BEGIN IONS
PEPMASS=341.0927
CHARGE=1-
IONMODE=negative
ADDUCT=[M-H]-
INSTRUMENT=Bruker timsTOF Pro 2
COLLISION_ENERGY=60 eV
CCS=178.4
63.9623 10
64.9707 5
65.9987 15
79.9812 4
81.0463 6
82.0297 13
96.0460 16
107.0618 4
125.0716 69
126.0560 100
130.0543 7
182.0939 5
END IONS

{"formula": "C13H18N4O5S", "groups": "sulfonamide", "smiles": "Cc1noc(C2CCC(CNS(=O)(=O)c3c(C)noc3C)O2)n1"}
